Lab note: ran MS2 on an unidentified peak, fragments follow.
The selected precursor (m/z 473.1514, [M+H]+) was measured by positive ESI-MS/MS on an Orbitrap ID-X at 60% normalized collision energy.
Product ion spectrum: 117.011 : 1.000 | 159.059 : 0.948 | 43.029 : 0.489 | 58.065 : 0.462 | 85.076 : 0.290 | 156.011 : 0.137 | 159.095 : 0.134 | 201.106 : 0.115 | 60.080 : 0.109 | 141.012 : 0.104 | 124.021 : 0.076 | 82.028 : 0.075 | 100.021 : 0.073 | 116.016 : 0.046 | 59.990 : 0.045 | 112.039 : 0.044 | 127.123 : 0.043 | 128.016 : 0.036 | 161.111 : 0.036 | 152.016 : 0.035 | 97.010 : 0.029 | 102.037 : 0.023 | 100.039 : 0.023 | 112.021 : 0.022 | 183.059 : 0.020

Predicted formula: C19H28N4O6S2. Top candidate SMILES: CC(=O)OCC1=C(C(=O)O)N2C(=O)C(NC(=O)CSC(=NC(C)C)NC(C)C)C2SC1. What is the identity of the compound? Cefathiamidine.
